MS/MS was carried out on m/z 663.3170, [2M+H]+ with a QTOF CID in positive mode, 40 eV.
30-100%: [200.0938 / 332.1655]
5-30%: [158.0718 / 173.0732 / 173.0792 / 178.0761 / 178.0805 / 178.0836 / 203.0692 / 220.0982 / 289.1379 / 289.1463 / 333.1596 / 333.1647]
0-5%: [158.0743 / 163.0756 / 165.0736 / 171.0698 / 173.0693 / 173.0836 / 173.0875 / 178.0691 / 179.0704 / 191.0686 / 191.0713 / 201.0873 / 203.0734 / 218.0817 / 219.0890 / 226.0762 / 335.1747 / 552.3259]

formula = C15H18FN7O
smiles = Cc1nnnn1-c1cc(NCc2noc(CC(C)C)n2)ccc1F
